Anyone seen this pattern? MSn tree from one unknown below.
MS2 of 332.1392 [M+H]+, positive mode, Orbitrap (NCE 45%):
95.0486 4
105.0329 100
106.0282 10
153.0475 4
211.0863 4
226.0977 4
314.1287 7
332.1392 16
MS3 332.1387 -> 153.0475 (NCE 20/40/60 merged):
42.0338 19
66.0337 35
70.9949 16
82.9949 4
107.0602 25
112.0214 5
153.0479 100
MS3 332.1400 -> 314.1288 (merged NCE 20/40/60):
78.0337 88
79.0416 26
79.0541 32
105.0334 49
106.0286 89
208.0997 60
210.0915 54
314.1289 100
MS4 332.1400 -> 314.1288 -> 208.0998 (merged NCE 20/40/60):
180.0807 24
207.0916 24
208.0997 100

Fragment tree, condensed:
C20H18N3O2+ -(H2O)-> C20H16N3O+ -(C6H4NO)-> C14H12N2+
Q: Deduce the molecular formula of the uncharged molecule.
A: C20H17N3O2
Q: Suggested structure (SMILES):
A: Cc1cc(NC(=O)c2ccncc2)ccc1NC(=O)c1ccccc1
